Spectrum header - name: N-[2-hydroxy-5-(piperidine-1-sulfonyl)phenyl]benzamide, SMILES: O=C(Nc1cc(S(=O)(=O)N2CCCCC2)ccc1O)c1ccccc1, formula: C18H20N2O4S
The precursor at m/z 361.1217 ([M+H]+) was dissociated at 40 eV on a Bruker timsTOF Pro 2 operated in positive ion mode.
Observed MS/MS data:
77.039  12 "C6H5+"
84.081  9 "C5H10N+"
86.097  8 "C5H12N+"
105.034  100 "C7H5O+"
110.024  3
